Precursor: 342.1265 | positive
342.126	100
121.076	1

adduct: [M+H]+
candidate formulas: C10H23N5O4S2 (+0.2 ppm), C18H19N3O2S (-1.7 ppm), C9H18F2N7O3P (+4.5 ppm); 33 CHNOPSFCl formulas within 5 ppm
formula: C18H19N3O2S
groups: sulfonamide; benzene ring; pyrazole
smiles: Cc1cnn(CC2CN(S(=O)(=O)c3cccc4ccccc34)C2)c1
instrument: Orbitrap ID-X
collision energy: 20% (normalized)
